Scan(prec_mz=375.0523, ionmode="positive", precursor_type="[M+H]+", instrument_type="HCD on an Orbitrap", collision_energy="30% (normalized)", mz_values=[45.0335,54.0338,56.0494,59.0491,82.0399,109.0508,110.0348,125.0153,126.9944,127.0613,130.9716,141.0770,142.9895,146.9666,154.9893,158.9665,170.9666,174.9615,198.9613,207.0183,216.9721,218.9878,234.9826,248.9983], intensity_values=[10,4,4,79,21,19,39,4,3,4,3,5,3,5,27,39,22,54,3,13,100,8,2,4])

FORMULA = C13H15ClN4O5S
SMILES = COCCOc1ccc(Cl)cc1S(=O)(=O)NC(=O)c1cnnn1C
